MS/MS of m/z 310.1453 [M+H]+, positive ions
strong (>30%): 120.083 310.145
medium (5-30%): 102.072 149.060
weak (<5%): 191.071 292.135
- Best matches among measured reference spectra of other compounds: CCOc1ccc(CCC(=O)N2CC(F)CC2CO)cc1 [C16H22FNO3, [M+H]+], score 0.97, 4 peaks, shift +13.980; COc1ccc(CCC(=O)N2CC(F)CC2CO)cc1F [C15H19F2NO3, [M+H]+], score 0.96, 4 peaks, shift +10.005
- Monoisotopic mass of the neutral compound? 309.1376
- What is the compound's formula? C16H20FNO4
- What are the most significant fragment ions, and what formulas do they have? 120.083 C5H11FNO+, 102.072 C5H9FN+
- What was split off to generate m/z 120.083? C11H10O3
- What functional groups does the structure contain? amide; alcohol; benzene ring; pyrrolidine
- SMILES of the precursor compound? O=C(CCc1ccc2c(c1)OCCO2)N1CC(F)CC1CO
- Common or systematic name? 3-(2,3-dihydro-1,4-benzodioxin-6-yl)-1-[(2S,4S)-4-fluoro-2-(hydroxymethyl)pyrrolidin-1-yl]propan-1-one
- Instrument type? Bruker timsTOF Pro 2
- Which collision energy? 20 eV
- CCS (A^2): 163.0
